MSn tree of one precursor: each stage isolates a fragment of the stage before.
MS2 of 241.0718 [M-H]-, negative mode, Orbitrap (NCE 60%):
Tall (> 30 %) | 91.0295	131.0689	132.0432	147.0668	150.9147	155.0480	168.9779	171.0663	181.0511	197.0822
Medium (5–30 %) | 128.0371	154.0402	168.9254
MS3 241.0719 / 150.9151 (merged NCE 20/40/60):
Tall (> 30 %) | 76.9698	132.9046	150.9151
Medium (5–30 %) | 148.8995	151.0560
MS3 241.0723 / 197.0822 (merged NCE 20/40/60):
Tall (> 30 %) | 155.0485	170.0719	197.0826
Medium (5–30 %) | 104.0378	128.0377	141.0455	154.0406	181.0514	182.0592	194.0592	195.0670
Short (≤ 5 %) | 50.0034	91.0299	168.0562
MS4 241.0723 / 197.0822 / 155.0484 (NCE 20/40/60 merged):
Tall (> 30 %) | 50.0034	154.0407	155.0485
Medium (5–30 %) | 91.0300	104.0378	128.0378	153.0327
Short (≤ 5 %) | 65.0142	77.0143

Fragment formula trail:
C12H9N4O2-, minus CO2 gives C11H9N4-, minus C2H4N gives C9H5N3-
1. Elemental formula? C12H10N4O2
2. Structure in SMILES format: Cn1cc(-c2cn3ccc(C(=O)O)cc3n2)cn1
